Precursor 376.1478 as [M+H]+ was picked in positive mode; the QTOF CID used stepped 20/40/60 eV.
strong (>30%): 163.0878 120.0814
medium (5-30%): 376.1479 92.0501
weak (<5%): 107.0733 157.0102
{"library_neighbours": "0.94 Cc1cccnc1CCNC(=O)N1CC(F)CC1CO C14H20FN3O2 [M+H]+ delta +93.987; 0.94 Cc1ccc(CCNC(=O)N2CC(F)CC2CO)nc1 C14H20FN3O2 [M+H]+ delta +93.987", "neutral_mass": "375.1394", "formula": "C19H19F2N3O3", "rdbe": "11", "smiles": "Cc1cccnc1CCNC(=O)N1CC2Oc3c(F)ccc(F)c3OC2C1"}
